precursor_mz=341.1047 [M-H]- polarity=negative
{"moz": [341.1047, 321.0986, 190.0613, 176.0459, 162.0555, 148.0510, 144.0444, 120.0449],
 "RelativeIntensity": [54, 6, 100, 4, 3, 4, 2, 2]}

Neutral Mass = 342.1128
Candidate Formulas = C14H20Cl2N6 (-2.0 ppm), C17H15FN4O3 (-2.5 ppm), C15H15ClN8 (+3.4 ppm), C19H18O6 (+4.8 ppm); 40 CHNOPSFCl formulas within 5 ppm
Formula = C17H15FN4O3
Precursor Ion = C17H14FN4O3-
Fragments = 321.0986 C17H13N4O3-; 190.0613 C9H8N3O2-; 176.0459 C8H6N3O2-; 148.0510 C7H6N3O-
Neutral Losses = FH (hydrogen fluoride) to 321.0986
Smiles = Cc1ccc(F)c(NC(=O)Cn2cc(-c3nnc(C)o3)ccc2=O)c1
Name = N-(2-FLUORO-5-METHYLPHENYL)-2-[5-(5-METHYL-1,3,4-OXADIAZOL-2-YL)-2-OXO-1,2-DIHYDROPYRIDIN-1-YL]ACETAMIDE
Instrument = Orbitrap ID-X
Collision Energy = NCE 20
